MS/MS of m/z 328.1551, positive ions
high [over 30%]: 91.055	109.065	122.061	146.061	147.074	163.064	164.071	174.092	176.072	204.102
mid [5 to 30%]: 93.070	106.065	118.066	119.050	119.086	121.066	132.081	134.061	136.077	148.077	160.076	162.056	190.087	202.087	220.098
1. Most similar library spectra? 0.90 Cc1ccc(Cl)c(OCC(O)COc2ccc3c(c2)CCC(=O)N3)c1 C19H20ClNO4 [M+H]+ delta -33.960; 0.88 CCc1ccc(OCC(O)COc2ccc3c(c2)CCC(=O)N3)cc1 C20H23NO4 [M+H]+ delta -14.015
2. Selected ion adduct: [M+H]+
3. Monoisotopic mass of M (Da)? 327.1471
4. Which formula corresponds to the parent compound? C19H21NO4
5. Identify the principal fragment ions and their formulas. 204.102 C12H14NO2+; 176.072 C10H10NO2+; 174.092 C11H12NO+; 164.071 C9H10NO2+; 163.064 C9H9NO2+; 146.061 C9H8NO+; 122.061 C7H8NO+; 91.055 C7H7+
6. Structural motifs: lactam; alcohol; benzene ring
7. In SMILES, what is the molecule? Cc1ccccc1OCC(O)COc1ccc2c(c1)CCC(=O)N2
8. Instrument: Bruker timsTOF Pro 2
9. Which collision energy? 40 eV
10. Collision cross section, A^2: 183.4
